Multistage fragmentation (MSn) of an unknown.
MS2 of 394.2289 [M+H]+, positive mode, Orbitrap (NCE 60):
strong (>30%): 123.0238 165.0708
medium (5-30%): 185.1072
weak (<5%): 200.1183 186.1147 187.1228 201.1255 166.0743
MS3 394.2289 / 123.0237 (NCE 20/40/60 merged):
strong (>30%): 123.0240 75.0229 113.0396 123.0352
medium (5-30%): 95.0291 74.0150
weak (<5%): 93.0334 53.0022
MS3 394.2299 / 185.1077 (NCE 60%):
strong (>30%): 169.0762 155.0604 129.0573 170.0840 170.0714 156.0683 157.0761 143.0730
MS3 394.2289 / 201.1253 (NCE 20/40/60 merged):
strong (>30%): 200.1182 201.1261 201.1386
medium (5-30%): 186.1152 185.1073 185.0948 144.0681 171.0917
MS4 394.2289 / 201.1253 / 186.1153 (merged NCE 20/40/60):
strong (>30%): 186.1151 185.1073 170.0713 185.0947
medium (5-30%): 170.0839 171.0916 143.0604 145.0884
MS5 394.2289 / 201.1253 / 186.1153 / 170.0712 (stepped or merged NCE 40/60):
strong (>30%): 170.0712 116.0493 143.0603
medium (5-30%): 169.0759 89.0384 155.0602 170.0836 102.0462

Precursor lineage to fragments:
C24H29FN3O+, minus C17H25N3 gives C7H4FO+
C24H29FN3O+, minus C12H16FNO gives C12H13N2+
C24H29FN3O+, minus C12H14FO gives C12H15N3+, minus HN gives C12H14N2+
Q: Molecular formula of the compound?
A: C24H28FN3O
Q: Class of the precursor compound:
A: Organic oxygen compounds > Organooxygen compounds > Carbonyl compounds
Q: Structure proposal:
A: CN1CCN2c3c(cccc31)C1CN(CCCC(=O)c3ccc(F)cc3)CCC12
Q: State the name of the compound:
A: lumateperone
